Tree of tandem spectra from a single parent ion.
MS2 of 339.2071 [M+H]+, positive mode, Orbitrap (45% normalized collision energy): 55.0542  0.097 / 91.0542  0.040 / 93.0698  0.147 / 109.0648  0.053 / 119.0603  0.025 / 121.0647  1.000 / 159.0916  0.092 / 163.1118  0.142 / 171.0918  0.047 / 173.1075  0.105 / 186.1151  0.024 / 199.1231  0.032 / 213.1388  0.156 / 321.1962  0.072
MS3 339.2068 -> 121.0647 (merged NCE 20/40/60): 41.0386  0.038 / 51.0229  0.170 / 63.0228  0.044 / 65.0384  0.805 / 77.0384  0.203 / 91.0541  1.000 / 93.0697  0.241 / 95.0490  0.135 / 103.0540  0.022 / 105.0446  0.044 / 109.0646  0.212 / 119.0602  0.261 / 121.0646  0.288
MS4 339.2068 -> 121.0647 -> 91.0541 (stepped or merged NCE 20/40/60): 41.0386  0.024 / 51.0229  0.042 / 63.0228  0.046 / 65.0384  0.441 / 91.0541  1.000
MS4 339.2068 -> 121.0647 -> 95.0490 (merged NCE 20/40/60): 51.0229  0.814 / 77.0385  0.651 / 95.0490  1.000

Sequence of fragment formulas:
C21H27N2O2+ -(C13H18N2O)-> C8H9O+ -(CH2O)-> C7H7+
C21H27N2O2+ -(C13H18N2O)-> C8H9O+ -(C2H2)-> C6H7O+
1. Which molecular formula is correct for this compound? C21H26N2O2
2. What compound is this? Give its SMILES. CCC(O)c1nc2ccccc2n1CCCCOc1ccc(C)cc1
